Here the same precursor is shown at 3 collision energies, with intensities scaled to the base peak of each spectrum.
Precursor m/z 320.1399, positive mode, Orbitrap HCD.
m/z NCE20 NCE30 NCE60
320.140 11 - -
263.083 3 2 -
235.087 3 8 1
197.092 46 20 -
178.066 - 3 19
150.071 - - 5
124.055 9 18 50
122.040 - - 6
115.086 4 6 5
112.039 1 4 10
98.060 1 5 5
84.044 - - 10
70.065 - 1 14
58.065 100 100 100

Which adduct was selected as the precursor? [M+H]+. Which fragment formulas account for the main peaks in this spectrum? 197.092 C9H13N2O3+, 178.066 C10H9FNO+, 124.055 C7H7FN+, 112.039 C5H6NO2+, 70.065 C4H8N+, 58.065 C3H8N+. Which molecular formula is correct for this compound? C16H18FN3O3. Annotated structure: O=C(NCC(=O)N1CCC1)C1CC(=O)N(c2ccc(F)cc2)C1.
